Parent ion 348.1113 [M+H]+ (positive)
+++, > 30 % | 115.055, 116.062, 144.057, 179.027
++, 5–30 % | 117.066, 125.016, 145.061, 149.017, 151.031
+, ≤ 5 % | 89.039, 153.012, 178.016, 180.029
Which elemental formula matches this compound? C17H18ClN3O3
List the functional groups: alcohol, tertiary amine, benzene ring, pyrrolidine, aryl chloride
Compound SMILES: Cc1nnc(C2CC(O)CN2CC2=Cc3cc(Cl)ccc3OC2)o1
Instrument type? Bruker timsTOF Pro 2
Collision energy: 60 eV
CCS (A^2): 252.0
